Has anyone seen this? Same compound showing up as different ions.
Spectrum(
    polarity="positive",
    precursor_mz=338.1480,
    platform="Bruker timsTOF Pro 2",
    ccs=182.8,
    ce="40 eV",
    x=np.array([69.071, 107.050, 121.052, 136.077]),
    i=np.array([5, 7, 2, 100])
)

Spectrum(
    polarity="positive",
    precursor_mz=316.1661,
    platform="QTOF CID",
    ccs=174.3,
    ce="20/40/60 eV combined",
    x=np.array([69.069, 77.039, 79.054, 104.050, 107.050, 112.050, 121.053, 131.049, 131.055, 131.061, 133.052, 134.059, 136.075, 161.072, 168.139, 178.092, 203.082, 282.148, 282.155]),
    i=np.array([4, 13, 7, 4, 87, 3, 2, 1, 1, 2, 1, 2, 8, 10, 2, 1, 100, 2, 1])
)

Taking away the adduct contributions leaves 315.1588 from 338.1480 as [M+Na]+, 315.1588 from 316.1661 as [M+H]+.
Question: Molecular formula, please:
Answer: C17H21N3O3
Question: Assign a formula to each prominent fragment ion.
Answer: from the [M+Na]+ precursor, 136.077 C8H10NO+; 107.050 C7H7O+; 69.071 C5H9+
Question: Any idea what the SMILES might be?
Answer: COc1ccccc1C(NC(=O)C1CCCC1)c1noc(C)n1
